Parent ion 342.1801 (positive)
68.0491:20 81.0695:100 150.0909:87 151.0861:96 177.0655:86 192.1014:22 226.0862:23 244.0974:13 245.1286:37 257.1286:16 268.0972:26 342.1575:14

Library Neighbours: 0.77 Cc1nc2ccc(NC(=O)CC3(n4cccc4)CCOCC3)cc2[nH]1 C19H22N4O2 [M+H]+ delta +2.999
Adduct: [M+H]+
Formula: C19H23N3O3
Fragments: 151.0861 C8H11N2O+; 150.0909 C9H12NO+; 81.0695 C6H9+
Smiles: c1ccn(C2(CC(=O)Nc3cccc(C(=O)NC)c3)CCOCC2)c1
Instrument: Orbitrap ID-X
Collision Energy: 30% (normalized)
